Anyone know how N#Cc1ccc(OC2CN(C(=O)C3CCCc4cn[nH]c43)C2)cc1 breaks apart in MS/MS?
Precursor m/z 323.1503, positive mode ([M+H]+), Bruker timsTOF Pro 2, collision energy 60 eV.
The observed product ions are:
121.076, 100 [C7H9N2+];
106.053, 6 [C6H6N2+];
104.050, 9 [C7H6N+];
94.066, 41 [C6H8N+];
93.045, 4 [C5H5N2+];
80.050, 7 [C5H6N+];
77.039, 16 [C6H5+]
CCS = 186.4
